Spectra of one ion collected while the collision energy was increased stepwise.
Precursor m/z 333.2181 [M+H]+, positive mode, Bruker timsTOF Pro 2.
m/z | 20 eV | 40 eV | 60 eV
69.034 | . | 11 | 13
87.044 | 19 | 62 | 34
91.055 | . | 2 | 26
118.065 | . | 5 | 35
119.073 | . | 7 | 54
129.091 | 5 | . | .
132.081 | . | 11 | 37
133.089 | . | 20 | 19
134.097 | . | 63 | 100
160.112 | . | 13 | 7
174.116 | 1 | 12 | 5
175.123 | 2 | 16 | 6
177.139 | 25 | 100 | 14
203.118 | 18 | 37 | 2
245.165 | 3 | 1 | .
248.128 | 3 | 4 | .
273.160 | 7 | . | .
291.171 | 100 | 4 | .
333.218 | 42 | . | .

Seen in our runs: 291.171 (C16H23N2O3+) tops the low-energy scan, 134.097 (C9H12N+) tops the high-energy scan.
fragments: 291.171 C16H23N2O3+; 203.118 C12H15N2O+; 177.139 C11H17N2+; 175.123 C11H15N2+; 174.116 C11H14N2+; 160.112 C11H14N+; 134.097 C9H12N+; 133.089 C9H11N+
formula: C19H28N2O3
name: 1-(3-methylphenyl)-4-[3-(propan-2-yloxy)oxolane-3-carbonyl]piperazine
smiles: c1(N2CCN(C(=O)C3(OC(C)C)CCOC3)CC2)cccc(C)c1
